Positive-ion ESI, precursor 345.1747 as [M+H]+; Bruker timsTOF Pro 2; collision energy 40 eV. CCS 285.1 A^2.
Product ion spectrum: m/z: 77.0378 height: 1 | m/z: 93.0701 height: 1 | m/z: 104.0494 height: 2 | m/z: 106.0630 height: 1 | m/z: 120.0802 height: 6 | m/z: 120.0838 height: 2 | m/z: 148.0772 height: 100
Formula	C18H24N4OS
Smiles	Cc1ncc(CN2CCN(C(=O)c3ccc(N(C)C)cc3)CC2)s1
